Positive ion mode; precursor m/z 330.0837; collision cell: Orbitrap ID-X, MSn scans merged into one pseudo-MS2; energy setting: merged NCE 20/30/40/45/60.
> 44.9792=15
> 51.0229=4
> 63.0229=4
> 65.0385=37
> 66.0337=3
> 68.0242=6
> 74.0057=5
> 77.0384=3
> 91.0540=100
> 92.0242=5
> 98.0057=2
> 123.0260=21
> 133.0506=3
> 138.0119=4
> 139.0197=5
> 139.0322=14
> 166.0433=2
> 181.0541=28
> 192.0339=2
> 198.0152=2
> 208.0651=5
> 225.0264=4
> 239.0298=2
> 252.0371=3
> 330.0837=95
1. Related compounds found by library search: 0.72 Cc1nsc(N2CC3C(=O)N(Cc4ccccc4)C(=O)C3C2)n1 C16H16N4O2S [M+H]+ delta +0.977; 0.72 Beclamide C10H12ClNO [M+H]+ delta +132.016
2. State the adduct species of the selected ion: [M+H]+
3. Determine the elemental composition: C15H15N5S2
4. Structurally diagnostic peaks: 91.0540 = benzyl/tropylium; 77.0384 = phenyl
5. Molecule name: 4-[3-(benzylsulfanyl)-1H-1,2,4-triazol-1-yl]-6-methyl-2-(methylsulfanyl)pyrimidine
6. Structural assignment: c1cccc(CSc2ncn(-c3cc(C)nc(SC)n3)n2)c1
